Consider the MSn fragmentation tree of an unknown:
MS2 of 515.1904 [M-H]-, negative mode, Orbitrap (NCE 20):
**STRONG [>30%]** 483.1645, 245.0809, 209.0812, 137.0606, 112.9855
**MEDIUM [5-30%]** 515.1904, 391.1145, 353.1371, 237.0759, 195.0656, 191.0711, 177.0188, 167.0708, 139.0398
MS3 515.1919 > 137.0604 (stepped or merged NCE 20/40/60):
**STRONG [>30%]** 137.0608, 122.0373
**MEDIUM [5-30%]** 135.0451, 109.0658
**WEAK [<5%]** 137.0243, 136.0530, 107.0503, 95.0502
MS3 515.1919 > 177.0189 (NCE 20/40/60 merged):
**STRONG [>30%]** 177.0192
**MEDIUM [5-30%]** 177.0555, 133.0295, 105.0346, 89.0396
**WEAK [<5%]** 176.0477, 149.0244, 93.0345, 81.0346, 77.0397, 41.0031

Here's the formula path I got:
C27H31O10- -(C19H22O8)-> C8H9O2-
What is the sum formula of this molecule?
C27H32O10
What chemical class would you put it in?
Eicosanoids
Enter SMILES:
O=C1CC23OC24C2C(=O)C(O)C5(C)CC2(O)C(C)(C5C(O)C(=O)OC)C4CCC3(C)C(c2ccoc2)O1
Reported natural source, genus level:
Khaya
